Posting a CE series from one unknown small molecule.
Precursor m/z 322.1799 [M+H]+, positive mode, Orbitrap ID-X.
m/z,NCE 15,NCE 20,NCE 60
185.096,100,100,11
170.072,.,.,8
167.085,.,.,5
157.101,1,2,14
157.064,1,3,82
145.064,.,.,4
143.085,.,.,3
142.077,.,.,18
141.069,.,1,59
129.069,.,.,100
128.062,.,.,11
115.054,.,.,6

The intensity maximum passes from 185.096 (C13H13O+) at low energy to 129.069 (C10H9+) at high energy.
FORMULA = C21H23NO2
NAME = 2-{[(2-ethoxynaphthalen-1-yl)methyl]amino}-1-phenylethanol
SMILES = CCOc1ccc2ccccc2c1CNCC(O)c1ccccc1
